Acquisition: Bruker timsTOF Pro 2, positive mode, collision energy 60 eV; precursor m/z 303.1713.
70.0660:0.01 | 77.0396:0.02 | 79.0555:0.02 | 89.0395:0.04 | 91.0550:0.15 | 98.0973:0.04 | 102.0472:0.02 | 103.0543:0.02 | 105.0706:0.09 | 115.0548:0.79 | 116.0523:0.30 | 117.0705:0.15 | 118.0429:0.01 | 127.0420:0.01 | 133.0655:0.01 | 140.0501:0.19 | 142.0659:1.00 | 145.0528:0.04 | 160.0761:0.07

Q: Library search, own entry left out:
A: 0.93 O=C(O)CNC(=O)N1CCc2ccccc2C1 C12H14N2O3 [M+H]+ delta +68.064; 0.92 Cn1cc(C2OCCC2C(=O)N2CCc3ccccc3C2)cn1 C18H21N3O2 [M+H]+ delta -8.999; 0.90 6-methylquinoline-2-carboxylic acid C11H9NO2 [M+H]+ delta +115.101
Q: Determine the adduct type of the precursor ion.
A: [M+H]+
Q: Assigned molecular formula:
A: C17H22N2O3
Q: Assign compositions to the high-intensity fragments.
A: 142.0659 C10H8N+; 140.0501 C10H6N+; 117.0705 C9H9+; 115.0548 C9H7+; 91.0550 C7H7+
Q: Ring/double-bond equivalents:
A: 8
Q: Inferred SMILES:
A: CC1(C(=O)O)CCCN(C(=O)N2CCc3ccccc3C2)C1
